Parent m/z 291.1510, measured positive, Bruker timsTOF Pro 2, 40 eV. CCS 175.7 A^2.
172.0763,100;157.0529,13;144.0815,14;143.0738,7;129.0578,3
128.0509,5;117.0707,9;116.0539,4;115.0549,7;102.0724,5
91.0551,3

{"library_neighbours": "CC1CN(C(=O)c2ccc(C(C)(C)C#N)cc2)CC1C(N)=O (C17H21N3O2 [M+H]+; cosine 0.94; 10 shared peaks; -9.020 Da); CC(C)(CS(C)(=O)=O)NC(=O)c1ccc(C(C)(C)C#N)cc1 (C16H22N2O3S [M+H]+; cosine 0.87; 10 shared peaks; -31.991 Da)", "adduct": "[M+H]+", "formula": "C16H19FN2O2", "fragments": "129.0578 C9H7N+; 128.0509 C6H7FNO+; 115.0549 C6H8FO+; 102.0724 C5H9FN+", "name": "2-{4-[(2S,4S)-4-fluoro-2-(hydroxymethyl)pyrrolidine-1-carbonyl]phenyl}-2-methylpropanenitrile", "smiles": "CC(C)(C#N)c1ccc(C(=O)N2CC(F)CC2CO)cc1"}
